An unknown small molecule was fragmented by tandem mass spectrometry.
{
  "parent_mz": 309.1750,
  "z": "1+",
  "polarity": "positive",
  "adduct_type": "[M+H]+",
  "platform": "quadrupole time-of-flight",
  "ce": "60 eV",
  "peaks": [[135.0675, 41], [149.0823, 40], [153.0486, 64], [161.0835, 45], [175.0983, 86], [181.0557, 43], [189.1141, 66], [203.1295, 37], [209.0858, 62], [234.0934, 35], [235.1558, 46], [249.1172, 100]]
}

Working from [M+H]+: M = 309.1750 - 1.0073 = 308.1677 Da.
Candidates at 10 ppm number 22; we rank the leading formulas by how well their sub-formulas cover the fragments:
C15H24N4OS +2.1 ppm, 94%
C15H21FN4O2 +9.3 ppm, 84%
C8H21FN10S +7.1 ppm, 67%
C15H21FN4O2 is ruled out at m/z 181.0557, a fragment that C15H24N4OS explains as C7H9N4S+.
The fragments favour C15H24N4OS (+2.1 ppm; RDBE 6).
Main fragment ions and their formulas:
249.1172 C12H17N4S+, loss of C3H8O
235.1558 C12H19N4O+, loss of C3H6S
209.0858 C9H13N4S+, loss of C6H12O
189.1141 C10H13N4+, loss of C5H12OS
181.0557 C7H9N4S+, loss of C8H16O
175.0983 C9H11N4+, loss of C6H14OS
161.0835 C8H9N4+, loss of C7H16OS
Verdict: COC1CN(c2cc(N3CCSCC3)ncn2)CCC1C (formula C15H24N4OS).
Stereochemistry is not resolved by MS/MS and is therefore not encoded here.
